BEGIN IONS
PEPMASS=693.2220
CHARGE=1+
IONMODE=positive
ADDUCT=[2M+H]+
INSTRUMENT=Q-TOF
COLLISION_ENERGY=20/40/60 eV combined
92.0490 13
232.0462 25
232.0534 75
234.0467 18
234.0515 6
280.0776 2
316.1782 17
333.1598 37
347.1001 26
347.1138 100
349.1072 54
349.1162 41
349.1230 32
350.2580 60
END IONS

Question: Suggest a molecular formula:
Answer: C18H19ClN2O3
Question: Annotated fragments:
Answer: 232.0534 C13H11ClNO+, 92.0490 C6H6N+
Question: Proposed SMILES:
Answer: O(Cc1cccnc1)c1ccc(Cl)cc1CN1CCCC1C(=O)O
